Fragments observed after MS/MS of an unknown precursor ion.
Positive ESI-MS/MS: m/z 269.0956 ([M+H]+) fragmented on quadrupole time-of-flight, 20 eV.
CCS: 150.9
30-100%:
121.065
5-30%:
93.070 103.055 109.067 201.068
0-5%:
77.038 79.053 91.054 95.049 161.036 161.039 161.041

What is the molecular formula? C12H16N2O3S. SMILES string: c1ccoc1C1CCCN1S(=O)(=O)CCCC#N.
